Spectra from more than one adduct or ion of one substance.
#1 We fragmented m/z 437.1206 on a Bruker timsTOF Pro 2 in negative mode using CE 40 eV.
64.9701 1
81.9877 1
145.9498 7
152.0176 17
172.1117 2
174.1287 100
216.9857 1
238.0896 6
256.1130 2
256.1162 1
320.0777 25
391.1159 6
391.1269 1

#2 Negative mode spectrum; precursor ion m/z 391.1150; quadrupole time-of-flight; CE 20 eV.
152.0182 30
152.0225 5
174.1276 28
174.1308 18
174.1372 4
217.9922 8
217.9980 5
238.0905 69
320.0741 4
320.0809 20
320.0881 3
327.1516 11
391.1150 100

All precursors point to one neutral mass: 392.1224 from 437.1206 as [M+HCOO]-, 392.1223 from 391.1150 as [M-H]-.
1. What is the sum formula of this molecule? C19H24N2O3S2
2. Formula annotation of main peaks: from the [M+HCOO]- precursor, 391.1159 C19H23N2O3S2-, 320.0777 C16H18NO2S2-, 174.1287 C12H16N-, 152.0176 C7H6NOS-, 145.9498 C4H2O2S2-
3. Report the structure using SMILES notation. O=S(=O)(c1ccc(CNC(C)=O)s1)N1CCc2cc(C(C)(C)C)ccc21
